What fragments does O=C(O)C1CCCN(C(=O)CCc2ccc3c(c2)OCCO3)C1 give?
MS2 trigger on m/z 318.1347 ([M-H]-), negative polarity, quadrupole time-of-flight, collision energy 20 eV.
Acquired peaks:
m/z (Th)     Intensity    Annotation
======================================
318.1348     1.00         C17H20NO5-
128.0718     0.71         C6H10NO2-
274.1455     0.40         C16H20NO3-
206.0830     0.04         C11H12NO3-
CCS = 174.3
